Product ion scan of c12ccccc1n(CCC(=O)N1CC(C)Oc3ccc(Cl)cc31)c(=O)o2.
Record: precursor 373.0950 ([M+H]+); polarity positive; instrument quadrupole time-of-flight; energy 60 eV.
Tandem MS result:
m/z | 77.039 | 148.040 | 136.040 | 104.050 | 149.084 | 184.053 | 154.006 | 108.045
I | 100 | 54 | 34 | 17 | 3 | 3 | 2 | 2
